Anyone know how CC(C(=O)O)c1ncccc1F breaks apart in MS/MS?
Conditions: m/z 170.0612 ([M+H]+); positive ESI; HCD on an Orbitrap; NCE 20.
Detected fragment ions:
170.0608, 107; 152.0502, 54; 142.0659, 299; 124.0553, 999
